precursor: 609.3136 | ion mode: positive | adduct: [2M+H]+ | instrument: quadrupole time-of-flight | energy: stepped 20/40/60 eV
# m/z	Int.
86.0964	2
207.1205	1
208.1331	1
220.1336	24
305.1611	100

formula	C15H20N4O3
fragments	305.1611 C15H21N4O3+, 220.1336 C13H18NO2+
name	5-({[(2,3-dihydro-1,4-benzodioxin-2-yl)methyl](propyl)amino}methyl)-2,3-dihydro-1H-1,2,4-triazol-3-one
smiles	c12ccccc1OC(CN(CCC)Cc1nc(=O)[nH][nH]1)CO2
